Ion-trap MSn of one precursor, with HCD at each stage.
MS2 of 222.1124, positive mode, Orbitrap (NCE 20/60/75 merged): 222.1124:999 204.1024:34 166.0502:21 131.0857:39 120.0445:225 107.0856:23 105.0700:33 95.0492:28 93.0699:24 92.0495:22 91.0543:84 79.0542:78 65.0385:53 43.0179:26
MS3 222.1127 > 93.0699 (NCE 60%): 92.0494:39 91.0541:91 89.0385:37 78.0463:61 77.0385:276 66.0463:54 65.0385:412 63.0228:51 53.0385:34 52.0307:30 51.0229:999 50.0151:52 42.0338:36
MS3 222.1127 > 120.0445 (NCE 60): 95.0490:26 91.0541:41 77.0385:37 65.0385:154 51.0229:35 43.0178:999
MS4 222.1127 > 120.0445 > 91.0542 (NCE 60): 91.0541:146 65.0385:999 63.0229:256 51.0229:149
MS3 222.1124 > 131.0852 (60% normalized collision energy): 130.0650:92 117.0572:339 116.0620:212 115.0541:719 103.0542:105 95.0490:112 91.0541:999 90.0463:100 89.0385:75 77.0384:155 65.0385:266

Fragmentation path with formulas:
C12H16NO3+ -(C5H10O2)-> C7H6NO+
1. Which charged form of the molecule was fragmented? [M+H]+
2. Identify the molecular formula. C12H15NO3
3. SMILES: CC1(C)CCc2[nH]c(=O)c(C(=O)O)cc2C1
4. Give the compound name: 6,6-dimethyl-2-oxo-1,2,5,6,7,8-hexahydroquinoline-3-carboxylic acid
